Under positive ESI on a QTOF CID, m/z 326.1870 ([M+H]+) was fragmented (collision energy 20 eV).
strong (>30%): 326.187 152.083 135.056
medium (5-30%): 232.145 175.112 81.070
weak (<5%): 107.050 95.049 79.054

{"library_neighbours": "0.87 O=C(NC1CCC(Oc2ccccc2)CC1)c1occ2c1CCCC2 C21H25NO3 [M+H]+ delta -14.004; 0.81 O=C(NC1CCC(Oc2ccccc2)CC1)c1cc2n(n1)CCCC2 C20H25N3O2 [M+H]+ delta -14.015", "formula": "C19H23N3O2", "groups": "amide, benzene ring, pyrazole", "smiles": "O=C(NC1CCC(Oc2ccccc2)CC1)c1cc(C2CC2)[nH]n1"}
